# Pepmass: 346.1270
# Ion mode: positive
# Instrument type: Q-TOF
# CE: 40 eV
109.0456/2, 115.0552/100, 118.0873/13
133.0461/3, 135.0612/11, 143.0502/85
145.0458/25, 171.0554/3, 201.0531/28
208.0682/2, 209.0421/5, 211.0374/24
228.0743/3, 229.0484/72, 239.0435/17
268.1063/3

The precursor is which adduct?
[M+H]+
Which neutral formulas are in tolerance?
C16H18F3NO4 (+2.7 ppm), C13H23Cl2F2N3O (+3.2 ppm), C16H21F2NO3S (-3.8 ppm); 69 CHNOPSFCl formulas within 10 ppm
Deduce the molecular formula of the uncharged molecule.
C16H18F3NO4
How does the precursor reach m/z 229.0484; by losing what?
C3H10F3N
rdbe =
7
What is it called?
3-(N-ethyl-1-{2-[2-(trifluoromethoxy)phenyl]cyclopropyl}formamido)propanoic acid
Which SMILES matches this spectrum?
CCN(CCC(=O)O)C(=O)C1CC1c1ccccc1OC(F)(F)F
